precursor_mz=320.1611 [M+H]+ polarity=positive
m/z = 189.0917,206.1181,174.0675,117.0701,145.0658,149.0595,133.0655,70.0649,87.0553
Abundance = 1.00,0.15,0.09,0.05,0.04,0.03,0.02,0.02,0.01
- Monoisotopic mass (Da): 319.1532
- What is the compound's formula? C16H21N3O4
- Assign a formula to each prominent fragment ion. 206.1181 C12H16NO2+; 189.0917 C12H13O2+; 117.0701 C9H9+
- Ring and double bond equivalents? 8
- Substance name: {1-[2-(2,3-dihydro-1,4-benzodioxin-5-yl)pyrrolidin-1-yl]-1-oxopropan-2-yl}urea
- Elucidated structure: CC(NC(N)=O)C(=O)N1CCCC1c1cccc2c1OCCO2
- Which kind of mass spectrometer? Bruker timsTOF Pro 2
- CE: 40 eV
- Collision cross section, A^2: 171.2
